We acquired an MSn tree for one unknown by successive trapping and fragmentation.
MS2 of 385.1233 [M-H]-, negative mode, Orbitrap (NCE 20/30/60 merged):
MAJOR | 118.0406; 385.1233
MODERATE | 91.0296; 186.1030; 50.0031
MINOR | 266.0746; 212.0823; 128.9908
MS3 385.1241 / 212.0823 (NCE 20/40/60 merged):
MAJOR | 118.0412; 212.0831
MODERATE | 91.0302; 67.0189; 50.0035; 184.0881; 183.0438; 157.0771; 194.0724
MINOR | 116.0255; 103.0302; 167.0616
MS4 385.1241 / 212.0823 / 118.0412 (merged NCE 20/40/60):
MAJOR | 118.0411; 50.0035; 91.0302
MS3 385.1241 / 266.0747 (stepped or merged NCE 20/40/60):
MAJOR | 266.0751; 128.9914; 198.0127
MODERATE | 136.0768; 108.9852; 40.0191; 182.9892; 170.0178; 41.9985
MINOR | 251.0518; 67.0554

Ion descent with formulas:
C20H19ClFN4O-, minus C8H9ClFN gives C12H10N3O-, minus C6H6O gives C6H4N3-
Formula: C20H20ClFN4O
Smiles: CC(NC(=O)C1CCN(c2ccc(C#N)cn2)CC1)c1ccc(Cl)c(F)c1
